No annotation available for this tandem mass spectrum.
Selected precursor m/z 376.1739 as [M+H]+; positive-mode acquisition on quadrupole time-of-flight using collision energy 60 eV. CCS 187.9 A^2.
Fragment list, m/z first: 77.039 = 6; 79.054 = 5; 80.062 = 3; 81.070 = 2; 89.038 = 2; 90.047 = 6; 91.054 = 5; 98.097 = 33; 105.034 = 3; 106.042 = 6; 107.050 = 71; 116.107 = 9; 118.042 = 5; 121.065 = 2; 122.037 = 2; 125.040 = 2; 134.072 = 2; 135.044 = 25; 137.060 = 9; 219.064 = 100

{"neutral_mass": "375.1657", "precursor_ion": "C18H25F3NO4+", "fragments": "219.064 C10H10F3O2+; 135.044 C8H7O2+; 116.107 C6H14NO+; 107.050 C7H7O+; 106.042 C7H6O+; 98.097 C6H12N+; 90.047 C7H6+; 77.039 C6H5+", "diagnostic_ions": "107.050 = hydroxybenzyl; 91.054 = benzyl/tropylium; 77.039 = phenyl", "formula": "C18H24F3NO4", "rdbe": "6", "groups": "amide, methoxy, benzene ring, morpholine, trifluoromethyl", "name": "1-(2,6-dimethylmorpholin-4-yl)-3-[3-methoxy-4-(2,2,2-trifluoroethoxy)phenyl]propan-1-one", "smiles": "COc1cc(CCC(=O)N2CC(C)OC(C)C2)ccc1OCC(F)(F)F"}
